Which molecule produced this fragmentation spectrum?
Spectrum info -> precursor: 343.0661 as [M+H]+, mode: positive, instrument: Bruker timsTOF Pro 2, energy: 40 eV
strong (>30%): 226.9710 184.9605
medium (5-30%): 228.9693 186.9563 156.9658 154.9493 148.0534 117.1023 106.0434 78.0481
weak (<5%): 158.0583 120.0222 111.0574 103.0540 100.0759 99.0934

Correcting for [M+H]+, the parent compound comes out at 343.0661 - 1.0073 = 342.0588 Da.
The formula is C14H19BrN2O3 (+2.7 ppm, RDBE 6).
So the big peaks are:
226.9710 C9H8BrO2+, loss of C5H12N2O
184.9605 C7H6BrO+, loss of C7H14N2O2
154.9493 C6H4Br+, loss of C8H16N2O3
148.0534 C9H8O2+, loss of C5H12BrN2O
117.1023 C5H13N2O+, loss of C9H7BrO2
Substructure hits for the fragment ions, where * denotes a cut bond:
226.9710 *C(=O)CCOc1cccc(Br)c1
184.9605 *COc1cccc(Br)c1
154.9493 *c1cccc(Br)c1
148.0534 *C(=O)CCOc1cccc(*)c1
Best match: 3-(3-bromophenoxy)-N-{[(propan-2-yl)carbamoyl]methyl}propanamide (C14H19BrN2O3), SMILES O=C(CNC(=O)CCOc1cccc(Br)c1)NC(C)C
